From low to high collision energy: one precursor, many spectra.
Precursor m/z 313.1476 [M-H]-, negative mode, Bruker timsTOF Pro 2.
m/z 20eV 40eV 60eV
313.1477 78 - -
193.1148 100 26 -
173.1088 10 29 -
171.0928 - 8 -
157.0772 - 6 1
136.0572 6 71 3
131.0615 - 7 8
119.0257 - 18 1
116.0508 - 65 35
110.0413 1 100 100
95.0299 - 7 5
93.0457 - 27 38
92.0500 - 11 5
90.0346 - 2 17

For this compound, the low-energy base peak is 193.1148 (C11H14FN2-) and the high-energy base peak is 110.0413 (C6H5FN-).
FRAGMENTS	193.1148 C11H14FN2-, 173.1088 C11H13N2-, 136.0572 C8H7FN-, 119.0257 C6H3N2O-, 116.0508 C8H6N-, 110.0413 C6H5FN-, 93.0457 C5H5N2-, 92.0500 C6H6N-
FORMULA	C17H19FN4O
SMILES	CC1CN(C(=O)Nc2cccnc2)CCN1c1ccccc1F
